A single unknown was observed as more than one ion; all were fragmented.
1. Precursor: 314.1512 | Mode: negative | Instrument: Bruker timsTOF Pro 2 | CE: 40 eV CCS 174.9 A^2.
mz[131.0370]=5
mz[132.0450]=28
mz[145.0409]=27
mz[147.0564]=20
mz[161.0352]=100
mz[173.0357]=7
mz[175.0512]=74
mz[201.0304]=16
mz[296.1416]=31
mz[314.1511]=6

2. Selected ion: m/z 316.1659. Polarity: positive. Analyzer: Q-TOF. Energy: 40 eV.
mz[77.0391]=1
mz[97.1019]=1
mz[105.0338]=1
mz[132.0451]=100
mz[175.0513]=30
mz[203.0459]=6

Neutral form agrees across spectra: 315.1585 from 314.1512 as [M-H]-, 315.1586 from 316.1659 as [M+H]+.
Formula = C17H21N3O3
Fragments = from the [M+H]+ precursor, 203.0459 C10H7N2O3+; 175.0513 C9H7N2O2+
Smiles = CC(C)(CNC(=O)Cn1c(=O)[nH]c(=O)c2ccccc21)C1CC1
